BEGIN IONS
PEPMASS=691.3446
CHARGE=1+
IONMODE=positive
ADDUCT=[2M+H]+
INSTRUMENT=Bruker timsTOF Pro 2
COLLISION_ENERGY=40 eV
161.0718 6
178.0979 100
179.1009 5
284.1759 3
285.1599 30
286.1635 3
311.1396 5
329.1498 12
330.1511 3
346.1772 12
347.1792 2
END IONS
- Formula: C18H23N3O4
- Formula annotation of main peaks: 346.1772 C18H24N3O4+, 329.1498 C18H21N2O4+, 285.1599 C17H21N2O2+, 178.0979 C9H12N3O+, 161.0718 C9H9N2O+
- Compound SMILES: NC(=O)N1CCc2ccc(NC(=O)C3(C(=O)O)CCCCCC3)cc21
